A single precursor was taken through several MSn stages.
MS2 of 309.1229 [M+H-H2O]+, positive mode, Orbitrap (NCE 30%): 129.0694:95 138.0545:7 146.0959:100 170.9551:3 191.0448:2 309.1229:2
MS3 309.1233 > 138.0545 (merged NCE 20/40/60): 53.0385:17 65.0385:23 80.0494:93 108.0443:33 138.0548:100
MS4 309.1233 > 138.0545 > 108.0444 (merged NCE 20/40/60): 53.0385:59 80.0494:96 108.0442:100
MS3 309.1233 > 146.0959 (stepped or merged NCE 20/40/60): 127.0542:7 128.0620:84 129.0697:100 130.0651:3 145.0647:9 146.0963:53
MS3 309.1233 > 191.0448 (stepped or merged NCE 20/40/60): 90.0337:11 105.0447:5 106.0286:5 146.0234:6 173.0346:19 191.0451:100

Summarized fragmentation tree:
C18H17N2O3+ -(C11H9NO)-> C7H8NO2+ -(CH2O)-> C6H6NO+
C18H17N2O3+ -(C8H5NO3)-> C10H12N+
C18H17N2O3+ -(C9H10)-> C9H7N2O3+
What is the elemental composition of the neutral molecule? C18H18N2O4
Enter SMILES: O=C(NCC1(O)CCc2ccccc21)Nc1ccc2c(c1)OCO2
